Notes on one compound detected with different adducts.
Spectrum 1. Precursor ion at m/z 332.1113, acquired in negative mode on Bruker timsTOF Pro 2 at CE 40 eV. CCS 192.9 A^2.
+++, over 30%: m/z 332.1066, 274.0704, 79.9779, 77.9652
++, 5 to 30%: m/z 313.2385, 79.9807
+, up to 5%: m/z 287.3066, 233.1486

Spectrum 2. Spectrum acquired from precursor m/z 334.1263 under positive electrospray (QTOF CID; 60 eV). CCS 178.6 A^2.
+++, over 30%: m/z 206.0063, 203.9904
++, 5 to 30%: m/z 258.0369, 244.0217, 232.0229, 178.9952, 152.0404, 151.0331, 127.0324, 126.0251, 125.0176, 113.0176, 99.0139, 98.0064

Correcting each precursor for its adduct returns 333.1186 from 332.1113 as [M-H]-; 333.1190 from 334.1263 as [M+H]+.
What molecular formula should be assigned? C13H23N3O3S2. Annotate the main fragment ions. from the [M+H]+ precursor, 258.0369 C9H12N3O2S2+; 126.0251 C5H6N2S+; 125.0176 C5H5N2S+; 113.0176 C4H5N2S+; 98.0064 C4H4NS+. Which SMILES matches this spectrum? Cc1nc(N2CCC(C(C)(C)C)C(O)C2)sc1S(N)(=O)=O.
